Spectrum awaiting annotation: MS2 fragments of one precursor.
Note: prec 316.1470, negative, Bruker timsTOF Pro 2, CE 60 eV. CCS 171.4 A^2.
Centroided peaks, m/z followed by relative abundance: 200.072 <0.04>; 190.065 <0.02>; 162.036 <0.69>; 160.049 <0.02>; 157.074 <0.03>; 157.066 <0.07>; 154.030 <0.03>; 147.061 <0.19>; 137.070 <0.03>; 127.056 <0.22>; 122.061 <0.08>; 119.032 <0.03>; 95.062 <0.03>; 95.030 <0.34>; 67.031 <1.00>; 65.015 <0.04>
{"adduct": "[M-H]-", "formula": "C17H20FN3O2", "smiles": "n1cccn1C(C)C(=O)NC1(c2ccc(F)cc2)CCOCC1"}
